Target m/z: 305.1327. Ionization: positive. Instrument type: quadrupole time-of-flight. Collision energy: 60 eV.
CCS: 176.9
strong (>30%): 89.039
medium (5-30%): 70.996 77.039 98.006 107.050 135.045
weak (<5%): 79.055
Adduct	[M+H]+
Formula	C16H20N2O2S
Fragments	135.045 C8H7O2+; 107.050 C7H7O+; 98.006 C4H4NS+; 89.039 C7H5+; 77.039 C6H5+
Diagnostic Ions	77.039 = phenyl
Groups	amide, alcohol, benzene ring, thiazole
Smiles	CC(C)(C)c1nc(CNC(=O)c2cccc(CO)c2)cs1
Name	N-[(2-tert-butyl-1,3-thiazol-4-yl)methyl]-3-(hydroxymethyl)benzamide
